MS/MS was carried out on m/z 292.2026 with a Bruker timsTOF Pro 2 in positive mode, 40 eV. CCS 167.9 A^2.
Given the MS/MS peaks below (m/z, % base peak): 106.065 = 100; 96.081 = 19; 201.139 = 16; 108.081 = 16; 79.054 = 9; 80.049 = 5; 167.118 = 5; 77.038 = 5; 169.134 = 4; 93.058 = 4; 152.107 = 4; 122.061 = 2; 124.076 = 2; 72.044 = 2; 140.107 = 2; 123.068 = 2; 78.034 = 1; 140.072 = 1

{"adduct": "[M+H]+", "formula": "C16H25N3O2", "smiles": "Cc1ncccc1CN1CCCC(O)(CC(=O)N(C)C)C1", "name": "2-{3-hydroxy-1-[(2-methylpyridin-3-yl)methyl]piperidin-3-yl}-N,N-dimethylacetamide"}
